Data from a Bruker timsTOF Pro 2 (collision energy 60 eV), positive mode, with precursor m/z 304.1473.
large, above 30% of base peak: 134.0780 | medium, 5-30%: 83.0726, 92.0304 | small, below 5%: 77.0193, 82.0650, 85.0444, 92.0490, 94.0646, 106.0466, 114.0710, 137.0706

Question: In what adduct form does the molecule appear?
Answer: [M+H]+
Question: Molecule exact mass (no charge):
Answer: 303.1394
Question: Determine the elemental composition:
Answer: C13H19F2N3O3
Question: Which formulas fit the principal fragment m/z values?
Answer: 134.0780 C6H10F2N+, 94.0646 C6H8N+, 92.0304 C3H4F2N+, 85.0444 C5H6F+, 83.0726 C5H9N+, 77.0193 C3H3F2+
Question: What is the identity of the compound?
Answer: 2-{[(2S)-2-(difluoromethyl)pyrrolidin-1-yl]methyl}-5-(3-methoxyoxolan-3-yl)-1,3,4-oxadiazole
Question: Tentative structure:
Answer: COC1(c2nnc(CN3CCCC3C(F)F)o2)CCOC1
